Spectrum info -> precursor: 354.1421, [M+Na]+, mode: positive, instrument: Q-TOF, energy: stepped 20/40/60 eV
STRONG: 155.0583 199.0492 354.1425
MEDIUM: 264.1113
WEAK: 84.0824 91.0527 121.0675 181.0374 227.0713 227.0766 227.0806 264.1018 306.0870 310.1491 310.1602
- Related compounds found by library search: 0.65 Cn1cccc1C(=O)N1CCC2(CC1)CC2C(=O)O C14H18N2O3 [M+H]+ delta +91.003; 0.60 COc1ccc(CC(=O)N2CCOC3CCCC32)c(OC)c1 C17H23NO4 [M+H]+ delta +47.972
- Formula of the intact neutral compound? C17H21N3O4
- Can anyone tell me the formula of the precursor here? C17H21N3NaO4+
- Output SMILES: CCOC(=O)N1CCC(OC(=O)c2cn3ccc(C)cc3n2)CC1
- Can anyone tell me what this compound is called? ethyl 4-{7-methylimidazo[1,2-a]pyridine-2-carbonyloxy}piperidine-1-carboxylate
